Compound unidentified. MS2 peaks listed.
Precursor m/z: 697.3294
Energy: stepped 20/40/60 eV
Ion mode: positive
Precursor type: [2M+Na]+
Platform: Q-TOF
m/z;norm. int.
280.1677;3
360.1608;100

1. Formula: C18H27NO3S
2. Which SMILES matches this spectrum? CC(C)(CC(=O)NC1CCCCC1S(C)(=O)=O)c1ccccc1
